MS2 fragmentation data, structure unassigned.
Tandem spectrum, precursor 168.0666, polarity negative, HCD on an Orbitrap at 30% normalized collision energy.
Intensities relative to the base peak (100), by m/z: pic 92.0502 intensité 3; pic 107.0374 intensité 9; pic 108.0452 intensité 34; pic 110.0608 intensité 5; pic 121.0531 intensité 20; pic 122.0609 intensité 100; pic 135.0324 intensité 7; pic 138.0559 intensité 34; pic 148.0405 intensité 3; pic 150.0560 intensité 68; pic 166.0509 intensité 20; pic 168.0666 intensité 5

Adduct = [M-H]-
Neutral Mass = 169.0739
Fragments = 150.0560 C8H8NO2-, 138.0559 C7H8NO2-, 122.0609 C7H8NO-
Neutral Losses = H2O (water) to 150.0560; CH2O (formaldehyde) to 138.0559
Formula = C8H11NO3
Rdbe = 4
Groups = phenol, alcohol, pyridine
Name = pyridoxine
Smiles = Cc1ncc(CO)c(CO)c1O
Reported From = Homo sapiens, Escherichia coli
